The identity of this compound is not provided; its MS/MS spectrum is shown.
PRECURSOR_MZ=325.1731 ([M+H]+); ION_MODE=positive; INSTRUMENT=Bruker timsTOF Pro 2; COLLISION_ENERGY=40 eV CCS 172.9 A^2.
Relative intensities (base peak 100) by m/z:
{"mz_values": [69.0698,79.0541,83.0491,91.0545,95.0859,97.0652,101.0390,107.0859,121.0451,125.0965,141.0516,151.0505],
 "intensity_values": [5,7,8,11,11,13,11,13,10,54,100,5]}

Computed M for [M+H]+: 325.1731 - 1.0073 = 324.1658
10 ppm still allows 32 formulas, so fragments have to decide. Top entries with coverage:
C17H22F2N2O2 +2.7 ppm, 100%
C10H19F3N8O +7.5 ppm, 90%
C16H24N2O5 -8.3 ppm, 96%
m/z 121.0451 cannot arise from C16H24N2O5, but from C17H22F2N2O2 it is readily C8H6F+.
Formula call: C17H22F2N2O2 | +2.7 ppm | RDBE 7
Fragment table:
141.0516 C8H7F2+, loss of C9H16N2O2
125.0965 C8H13O+, loss of C9H10F2N2O
107.0859 C8H11+, loss of C9H12F2N2O2
101.0390 C8H5+, loss of C9H18F2N2O2
97.0652 C6H9O+, loss of C11H14F2N2O
95.0859 C7H11+, loss of C10H12F2N2O2
91.0545 C7H7+, loss of C10H16F2N2O2; benzyl/tropylium
What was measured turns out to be CC(NC(=O)NC1C2CCOC2C1(C)C)c1ccc(F)c(F)c1, i.e. C17H22F2N2O2.
